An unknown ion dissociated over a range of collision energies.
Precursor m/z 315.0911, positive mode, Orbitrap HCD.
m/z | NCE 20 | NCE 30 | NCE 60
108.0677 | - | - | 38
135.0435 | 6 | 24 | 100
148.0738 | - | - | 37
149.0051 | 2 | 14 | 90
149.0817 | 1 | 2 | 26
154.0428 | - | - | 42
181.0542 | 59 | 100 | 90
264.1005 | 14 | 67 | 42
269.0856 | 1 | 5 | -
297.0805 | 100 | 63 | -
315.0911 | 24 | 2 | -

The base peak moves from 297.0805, C15H13N4OS+, at the lowest energy to 135.0435, C8H7O2+, at the highest.
Question: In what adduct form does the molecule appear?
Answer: [M+H]+
Question: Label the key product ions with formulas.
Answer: 297.0805 C15H13N4OS+; 181.0542 C7H9N4S+; 149.0817 C7H9N4+; 149.0051 C8H5OS+; 148.0738 C7H8N4+; 135.0435 C8H7O2+
Question: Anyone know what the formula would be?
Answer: C15H14N4O2S
Question: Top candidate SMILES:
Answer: Cc1cc(C)n2nc(SCc3ccccc3C(=O)O)nc2n1
